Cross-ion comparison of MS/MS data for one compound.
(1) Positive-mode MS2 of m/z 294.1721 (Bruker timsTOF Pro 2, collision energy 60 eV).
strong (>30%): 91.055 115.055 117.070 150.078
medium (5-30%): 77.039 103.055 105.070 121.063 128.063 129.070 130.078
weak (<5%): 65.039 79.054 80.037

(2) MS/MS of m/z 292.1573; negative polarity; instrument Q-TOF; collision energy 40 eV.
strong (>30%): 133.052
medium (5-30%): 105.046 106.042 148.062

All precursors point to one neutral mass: 293.1648 from 294.1721 as [M+H]+; 293.1646 from 292.1573 as [M-H]-.
FORMULA	C17H19N5
FRAGMENTS	from the [M+H]+ precursor, 150.078 C6H8N5+, 117.070 C9H9+, 115.055 C9H7+, 105.070 C8H9+, 91.055 C7H7+
SMILES	Cc1nnc2ccc(NC3C(c4ccccc4)C3(C)C)nn12
